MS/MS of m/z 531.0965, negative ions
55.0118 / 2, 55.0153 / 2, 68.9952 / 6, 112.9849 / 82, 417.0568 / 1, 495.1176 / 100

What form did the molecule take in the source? [M+Cl]-. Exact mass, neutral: 496.1271. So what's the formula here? C24H16F4N6O2. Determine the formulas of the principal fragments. 495.1176 C24H15F4N6O2-, 68.9952 CF3-. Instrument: Orbitrap ID-X. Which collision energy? 15% (normalized).
